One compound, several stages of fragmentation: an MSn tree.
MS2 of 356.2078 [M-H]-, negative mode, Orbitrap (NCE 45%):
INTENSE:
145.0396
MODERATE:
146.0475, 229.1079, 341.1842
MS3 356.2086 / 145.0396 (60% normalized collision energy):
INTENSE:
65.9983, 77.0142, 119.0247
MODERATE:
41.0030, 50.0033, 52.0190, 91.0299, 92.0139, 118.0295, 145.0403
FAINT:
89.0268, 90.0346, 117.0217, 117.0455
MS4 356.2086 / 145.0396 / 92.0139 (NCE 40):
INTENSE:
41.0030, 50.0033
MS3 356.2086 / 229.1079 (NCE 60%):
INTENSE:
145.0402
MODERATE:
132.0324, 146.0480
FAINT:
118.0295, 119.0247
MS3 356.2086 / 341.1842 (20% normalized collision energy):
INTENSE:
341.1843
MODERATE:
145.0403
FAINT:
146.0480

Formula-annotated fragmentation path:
C19H26N5O2-, minus C7H13NO gives C12H13N4O-
C19H26N5O2-, minus CH3 gives C18H23N5O2-
1. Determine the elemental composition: C19H27N5O2
2. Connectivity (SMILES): COc1ccc2nc(CN3CCN(CC(=O)N4CCCC4)CC3)[nH]c2c1
